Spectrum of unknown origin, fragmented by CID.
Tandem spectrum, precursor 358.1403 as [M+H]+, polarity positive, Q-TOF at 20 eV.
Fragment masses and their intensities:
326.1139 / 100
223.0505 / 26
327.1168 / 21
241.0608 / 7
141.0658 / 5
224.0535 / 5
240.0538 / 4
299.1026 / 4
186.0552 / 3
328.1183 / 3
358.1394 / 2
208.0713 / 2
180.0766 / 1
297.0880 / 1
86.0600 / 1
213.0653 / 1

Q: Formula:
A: C18H19N3O5
Q: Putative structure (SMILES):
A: COCc1c(C(=O)NC2COCC2Oc2cn[nH]c2)oc2ccccc12
